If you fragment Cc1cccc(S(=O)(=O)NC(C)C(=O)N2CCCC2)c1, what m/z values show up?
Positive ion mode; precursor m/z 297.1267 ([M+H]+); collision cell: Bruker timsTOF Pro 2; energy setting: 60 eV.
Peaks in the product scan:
|| Peak m/z || Intensity ||
|| 65.0386 || 0.09 ||
|| 72.0807 || 0.06 ||
|| 91.0543 || 1.00 ||
CCS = 167.9
